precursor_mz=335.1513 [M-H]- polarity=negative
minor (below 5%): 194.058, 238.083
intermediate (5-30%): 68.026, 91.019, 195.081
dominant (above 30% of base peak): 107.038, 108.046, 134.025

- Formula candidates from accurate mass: C19H20N4O2 (-0.1 ppm), C14H23F3N4S (-2.9 ppm), C9H21FN10OS (-5.6 ppm), C11H24F4N4OS (-6.3 ppm), C9H23F3N6O2S (+9.1 ppm); 41 CHNOPSFCl formulas within 10 ppm
- Top-ranked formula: C19H20N4O2
- Annotated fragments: 134.025 C7H4NO2-; 108.046 C6H6NO-; 91.019 C6H3O-; 68.026 C2H2N3-
- Which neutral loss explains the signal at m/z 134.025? C12H15N3
- Resolved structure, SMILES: O=C(CCc1ccccc1)Nc1cccc(OCCn2cncn2)c1
- MS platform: Bruker timsTOF Pro 2
- Collision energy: 60 eV
- Collision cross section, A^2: 185.6
